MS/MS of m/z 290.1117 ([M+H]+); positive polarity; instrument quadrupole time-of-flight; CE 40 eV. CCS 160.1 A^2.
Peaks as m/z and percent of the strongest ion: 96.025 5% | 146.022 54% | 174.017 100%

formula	C12H14F3N3O2
smiles	CC(C)NC(=O)CNC(=O)c1cccnc1C(F)(F)F
